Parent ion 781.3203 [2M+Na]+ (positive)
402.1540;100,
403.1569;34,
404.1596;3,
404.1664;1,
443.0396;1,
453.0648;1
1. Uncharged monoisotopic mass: 379.1644
2. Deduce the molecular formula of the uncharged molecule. C20H21N5O3
3. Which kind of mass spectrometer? Bruker timsTOF Pro 2
4. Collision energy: 40 eV
5. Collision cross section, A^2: 272.9
